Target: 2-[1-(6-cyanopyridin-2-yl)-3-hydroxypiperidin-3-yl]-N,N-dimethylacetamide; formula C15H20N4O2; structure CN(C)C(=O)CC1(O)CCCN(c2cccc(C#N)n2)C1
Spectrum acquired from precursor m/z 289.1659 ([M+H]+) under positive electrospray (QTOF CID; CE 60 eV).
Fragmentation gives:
strong (>30%): 103.0298 132.0565 182.0722 198.1034
medium (5-30%): 76.0191 77.0400 79.0553 94.0658 105.0457 120.0564 130.0403 142.0538 143.0596 156.0591 157.0690 170.0719
Collision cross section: 163.6
